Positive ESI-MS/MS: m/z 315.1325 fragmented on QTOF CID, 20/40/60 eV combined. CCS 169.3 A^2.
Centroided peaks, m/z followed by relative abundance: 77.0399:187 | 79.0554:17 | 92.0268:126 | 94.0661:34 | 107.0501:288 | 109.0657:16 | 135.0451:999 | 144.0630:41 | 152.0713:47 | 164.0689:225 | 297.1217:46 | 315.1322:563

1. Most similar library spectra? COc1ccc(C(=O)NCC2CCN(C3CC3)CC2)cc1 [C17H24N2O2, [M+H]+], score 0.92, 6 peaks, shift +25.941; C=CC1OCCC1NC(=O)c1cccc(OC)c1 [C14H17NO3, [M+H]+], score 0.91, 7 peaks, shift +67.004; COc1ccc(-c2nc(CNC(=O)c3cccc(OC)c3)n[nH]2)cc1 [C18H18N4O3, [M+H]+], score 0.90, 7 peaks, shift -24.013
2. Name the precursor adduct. [M+H]+
3. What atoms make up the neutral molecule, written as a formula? C15H17F3N2O2
4. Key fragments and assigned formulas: 297.1217 C15H16F3N2O+, 164.0689 C7H9F3N+, 152.0713 C8H10NO2+, 135.0451 C8H7O2+
5. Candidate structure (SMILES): COc1cccc(C(=O)NCC23CNCC2(C(F)(F)F)C3)c1
